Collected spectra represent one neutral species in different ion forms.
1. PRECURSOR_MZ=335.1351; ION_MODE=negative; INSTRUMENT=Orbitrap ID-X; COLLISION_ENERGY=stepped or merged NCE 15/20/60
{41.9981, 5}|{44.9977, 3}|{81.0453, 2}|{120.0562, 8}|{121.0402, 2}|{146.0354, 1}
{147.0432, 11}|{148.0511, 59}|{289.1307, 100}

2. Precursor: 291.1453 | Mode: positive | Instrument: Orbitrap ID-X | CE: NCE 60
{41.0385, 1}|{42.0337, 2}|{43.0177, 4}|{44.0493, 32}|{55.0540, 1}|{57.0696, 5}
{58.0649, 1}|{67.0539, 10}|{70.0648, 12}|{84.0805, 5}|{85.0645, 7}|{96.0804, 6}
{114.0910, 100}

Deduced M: 290.1369 from 335.1351 as [M+HCOO]-, 290.1380 from 291.1453 as [M+H]+.
{"formula": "C14H18N4O3", "fragments": "from the [M+H]+ precursor, 114.0910 C6H12NO+, 85.0645 C5H9O+, 70.0648 C4H8N+, 67.0539 C5H7+, 44.0493 C2H6N+", "smiles": "O=C(CN1CCCC1CO)Nc1ccc2[nH]c(=O)[nH]c2c1", "name": "2-[(2R)-2-(hydroxymethyl)pyrrolidin-1-yl]-N-(2-oxo-2,3-dihydro-1H-1,3-benzodiazol-5-yl)acetamide"}
